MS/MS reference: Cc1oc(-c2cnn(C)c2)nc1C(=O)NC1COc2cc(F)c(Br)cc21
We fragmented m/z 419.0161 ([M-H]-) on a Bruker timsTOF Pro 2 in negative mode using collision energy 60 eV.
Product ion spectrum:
[(78.918,100.0%) = Br- | (88.993,7.7%) | (106.040,6.0%) | (145.051,6.3%) = C7H5N4- | (146.038,4.8%) | (188.936,23.7%) = C6H3BrFO- | (190.054,7.7%) | (202.949,5.7%) | (214.952,5.9%) = C8H5BrFO- | (233.057,4.5%) | (249.059,6.2%) | (276.017,5.3%)]
